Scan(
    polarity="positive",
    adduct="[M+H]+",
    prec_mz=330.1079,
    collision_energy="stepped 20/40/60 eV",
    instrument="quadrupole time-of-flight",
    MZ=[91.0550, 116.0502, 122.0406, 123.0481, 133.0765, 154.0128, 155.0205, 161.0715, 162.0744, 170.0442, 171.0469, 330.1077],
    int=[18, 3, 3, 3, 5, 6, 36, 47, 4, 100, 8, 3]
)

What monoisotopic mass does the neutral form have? 329.0998. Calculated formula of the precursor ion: C17H17FN3OS+. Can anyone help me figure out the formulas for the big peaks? 170.0442 C8H9FNS+, 161.0715 C9H9N2O+, 155.0205 C7H6FNS+. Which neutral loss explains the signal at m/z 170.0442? C9H8N2O. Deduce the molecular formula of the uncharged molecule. C17H16FN3OS. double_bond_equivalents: 11. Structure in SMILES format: CSc1ccc(NCc2nnc(Cc3ccccc3)o2)cc1F. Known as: N-[(5-benzyl-1,3,4-oxadiazol-2-yl)methyl]-3-fluoro-4-(methylsulfanyl)aniline.
